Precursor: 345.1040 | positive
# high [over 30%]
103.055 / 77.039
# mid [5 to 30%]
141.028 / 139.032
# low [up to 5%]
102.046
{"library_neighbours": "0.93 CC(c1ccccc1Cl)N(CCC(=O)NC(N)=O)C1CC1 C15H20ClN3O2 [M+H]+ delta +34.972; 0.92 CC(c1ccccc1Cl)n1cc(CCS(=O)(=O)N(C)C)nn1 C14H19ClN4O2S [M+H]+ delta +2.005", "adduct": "[M+H]+", "neutral_mass": "344.0961", "candidate_formulas": "C13H15ClF2N6O (+1.0 ppm), C15H21ClN2O3S (+1.7 ppm), C11H19F3N4OS2 (+4.3 ppm); 96 CHNOPSFCl formulas within 10 ppm", "formula": "C15H21ClN2O3S", "fragments": "139.032 C8H8Cl+, 103.055 C8H7+, 77.039 C6H5+", "smiles": "CC(NC(=O)CS(=O)C(C)c1ccccc1Cl)C(=O)N(C)C", "instrument": "Bruker timsTOF Pro 2", "collision_energy": "60 eV", "ccs": "173.3"}
